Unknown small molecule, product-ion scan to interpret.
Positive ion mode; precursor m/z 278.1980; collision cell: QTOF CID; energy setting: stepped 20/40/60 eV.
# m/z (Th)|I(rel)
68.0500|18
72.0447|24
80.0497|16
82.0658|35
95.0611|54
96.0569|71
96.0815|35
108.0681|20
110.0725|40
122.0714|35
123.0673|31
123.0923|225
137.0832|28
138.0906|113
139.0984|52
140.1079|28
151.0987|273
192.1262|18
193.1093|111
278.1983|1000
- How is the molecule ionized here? [M+H]+
- Calc. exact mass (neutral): 277.1903
- Deduce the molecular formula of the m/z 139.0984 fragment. C6H11N4+
- Seeing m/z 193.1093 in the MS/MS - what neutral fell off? C5H11N
- Formula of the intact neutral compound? C14H23N5O
- 2D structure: Cc1nnc2n1CCN(CCC(=O)NC1CCCC1)C2
